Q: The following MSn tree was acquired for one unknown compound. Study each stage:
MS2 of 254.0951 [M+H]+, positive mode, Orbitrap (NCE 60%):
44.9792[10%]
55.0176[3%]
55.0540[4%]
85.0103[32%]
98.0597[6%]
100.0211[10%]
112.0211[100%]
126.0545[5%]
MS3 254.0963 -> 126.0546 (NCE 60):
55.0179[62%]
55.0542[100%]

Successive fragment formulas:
C11H16N3O2S+ -(C5H8N2S)-> C6H8NO2+
Give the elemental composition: C11H15N3O2S
Give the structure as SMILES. Cc1ncsc1CNC(=O)C1CCNC(=O)C1
